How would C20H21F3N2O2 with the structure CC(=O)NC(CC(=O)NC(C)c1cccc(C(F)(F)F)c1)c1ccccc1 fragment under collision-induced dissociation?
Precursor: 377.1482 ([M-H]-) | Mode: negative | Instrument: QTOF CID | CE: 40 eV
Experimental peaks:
high: 145.028 [C7H4F3-], 187.074, 230.081 [C11H11F3NO-] | mid: 84.046 [C4H6NO-], 147.062, 159.043 [C8H6F3-], 167.067, 169.046, 170.061 [C11H8NO-], 190.069, 210.074 [C11H10F2NO-], 215.056 [C10H8F3NO-], 318.111 [C18H15F3NO-] | low: 168.063 [C9H8F2N-], 190.065, 214.050 [C10H7F3NO-]
CCS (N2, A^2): 189.6
